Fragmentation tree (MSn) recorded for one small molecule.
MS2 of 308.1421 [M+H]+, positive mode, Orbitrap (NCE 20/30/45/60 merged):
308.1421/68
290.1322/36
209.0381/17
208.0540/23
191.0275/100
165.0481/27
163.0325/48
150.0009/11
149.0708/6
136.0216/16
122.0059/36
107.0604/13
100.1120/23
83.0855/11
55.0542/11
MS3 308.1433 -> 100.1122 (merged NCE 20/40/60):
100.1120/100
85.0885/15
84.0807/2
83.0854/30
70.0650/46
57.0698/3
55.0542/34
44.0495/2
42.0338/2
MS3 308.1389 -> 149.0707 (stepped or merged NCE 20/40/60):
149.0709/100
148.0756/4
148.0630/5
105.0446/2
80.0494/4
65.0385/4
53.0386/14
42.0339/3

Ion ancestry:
C15H22N3O2S+ -(C9H8N2O2S)-> C6H14N+
C15H22N3O2S+ -(C7H13NOS)-> C8H9N2O+
1. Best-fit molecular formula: C15H21N3O2S
2. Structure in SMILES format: Cc1nc(-c2c[nH]c(C(=O)NC(C)(C)C(C)(C)O)c2)cs1
